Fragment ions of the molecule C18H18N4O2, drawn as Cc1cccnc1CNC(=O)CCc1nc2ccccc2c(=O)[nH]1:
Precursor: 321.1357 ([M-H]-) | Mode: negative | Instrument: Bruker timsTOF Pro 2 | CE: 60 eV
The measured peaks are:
m=199.0567;h=3 m=173.0732;h=6 [C10H9N2O-] m=171.0572;h=100 [C10H7N2O-]
m=158.0492;h=17 [C9H6N2O-] m=144.0340;h=2 [C8H4N2O-] m=102.0362;h=3 [C7H4N-]
m=90.0342;h=4 [C6H4N-]
